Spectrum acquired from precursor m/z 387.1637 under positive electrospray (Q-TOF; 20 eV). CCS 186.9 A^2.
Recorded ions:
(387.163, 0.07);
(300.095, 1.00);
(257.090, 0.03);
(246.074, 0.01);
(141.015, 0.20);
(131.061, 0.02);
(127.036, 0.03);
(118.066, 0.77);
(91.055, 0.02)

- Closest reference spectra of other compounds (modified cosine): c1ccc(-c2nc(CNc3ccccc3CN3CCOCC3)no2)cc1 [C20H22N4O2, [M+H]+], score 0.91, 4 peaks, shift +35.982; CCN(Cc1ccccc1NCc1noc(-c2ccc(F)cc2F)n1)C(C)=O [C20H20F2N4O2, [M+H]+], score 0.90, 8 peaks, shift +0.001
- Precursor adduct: [M+H]+
- Write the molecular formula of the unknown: C20H20F2N4O2
- Functional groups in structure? tertiary amine, aniline nitrogen, benzene ring, morpholine, aryl fluoride
- Which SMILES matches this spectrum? Fc1ccc(-c2nc(CNc3ccccc3CN3CCOCC3)no2)c(F)c1
- What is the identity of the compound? N-{[5-(2,4-difluorophenyl)-1,2,4-oxadiazol-3-yl]methyl}-2-[(morpholin-4-yl)methyl]aniline
